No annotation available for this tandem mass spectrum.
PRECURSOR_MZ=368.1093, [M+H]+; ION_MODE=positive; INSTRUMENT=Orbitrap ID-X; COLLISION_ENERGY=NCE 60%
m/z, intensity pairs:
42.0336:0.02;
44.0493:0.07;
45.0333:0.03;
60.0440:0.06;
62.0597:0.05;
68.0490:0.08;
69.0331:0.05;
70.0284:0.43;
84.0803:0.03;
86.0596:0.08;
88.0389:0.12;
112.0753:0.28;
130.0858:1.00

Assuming [M+H]+, what neutral mass results? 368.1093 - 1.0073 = 367.1020 Da.
Candidate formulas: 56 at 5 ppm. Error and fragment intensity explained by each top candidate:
C21H15F2NO3 +0.1 ppm, 100%
C16H21N3O3S2 -1.1 ppm, 100%
C11H13F4N7O3 +1.2 ppm, 100%
C15H17N3O8 +1.3 ppm, 100%
C16H13N7O4 -2.4 ppm, 100%
Equally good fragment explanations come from C16H21N3O3S2 and C15H17N3O8. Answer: C16H21N3O3S2, with -1.1 ppm error and RDBE 8.
Fragment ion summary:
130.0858 C6H12NO2+, loss of C10H10N2OS2
112.0753 C6H10NO+, loss of C10H12N2O2S2
88.0389 C3H6NO2+, loss of C13H16N2OS2
86.0596 C4H8NO+, loss of C12H14N2O2S2
70.0284 C3H4NO+, loss of C13H18N2O2S2
68.0490 C4H6N+, loss of C12H16N2O3S2
44.0493 C2H6N+, loss of C14H16N2O3S2
So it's C1CCCc2c1sc1nc(SCCCC(=O)NCCO)[nH]c(=O)c21, which fits C16H21N3O3S2.
